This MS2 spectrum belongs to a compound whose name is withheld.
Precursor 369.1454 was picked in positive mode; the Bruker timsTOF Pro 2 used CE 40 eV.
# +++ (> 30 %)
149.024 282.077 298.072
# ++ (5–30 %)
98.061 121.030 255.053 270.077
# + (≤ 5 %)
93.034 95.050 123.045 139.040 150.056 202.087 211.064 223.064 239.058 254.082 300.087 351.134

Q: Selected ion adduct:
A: [M+H]+
Q: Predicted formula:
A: C20H20N2O5
Q: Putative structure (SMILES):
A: COc1ccc(C(=O)N2CCCC2)cc1NC(=O)c1ccc(C(=O)O)cc1
